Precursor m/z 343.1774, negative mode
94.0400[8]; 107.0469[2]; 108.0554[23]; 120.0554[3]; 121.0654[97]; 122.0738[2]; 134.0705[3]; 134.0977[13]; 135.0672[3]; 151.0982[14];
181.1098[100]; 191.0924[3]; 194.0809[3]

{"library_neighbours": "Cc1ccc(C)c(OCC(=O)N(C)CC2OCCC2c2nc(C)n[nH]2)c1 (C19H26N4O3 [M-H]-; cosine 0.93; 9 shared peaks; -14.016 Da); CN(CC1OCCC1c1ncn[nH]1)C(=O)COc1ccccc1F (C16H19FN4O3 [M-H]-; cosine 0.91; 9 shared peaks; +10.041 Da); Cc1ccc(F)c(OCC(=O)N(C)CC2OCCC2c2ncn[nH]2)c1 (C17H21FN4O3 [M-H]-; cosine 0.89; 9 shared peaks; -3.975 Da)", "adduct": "[M-H]-", "formula": "C18H24N4O3", "fragments": "181.1098 C8H13N4O-, 121.0654 C8H9O-, 108.0554 C5H6N3-", "groups": "amide; benzene ring", "smiles": "Cc1cccc(C)c1OCC(=O)N(C)CC1OCCC1c1ncn[nH]1", "instrument": "Bruker timsTOF Pro 2", "collision_energy": "40 eV", "ccs": "191.9"}
